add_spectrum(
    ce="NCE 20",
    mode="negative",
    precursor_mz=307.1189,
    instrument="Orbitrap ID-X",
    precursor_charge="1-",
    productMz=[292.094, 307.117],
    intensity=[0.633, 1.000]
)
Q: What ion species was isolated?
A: [M-H]-
Q: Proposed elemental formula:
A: C16H20O6
Q: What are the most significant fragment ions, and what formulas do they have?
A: 292.094 C15H16O6-
Q: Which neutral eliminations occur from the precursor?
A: CH3 (a methyl radical) to 292.094
Q: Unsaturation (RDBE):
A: 7
Q: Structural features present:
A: phenol; methoxy; benzene ring
Q: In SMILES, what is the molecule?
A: c1(C)c(CCOCCOC)c(=O)oc2cc(O)c(OC)cc12
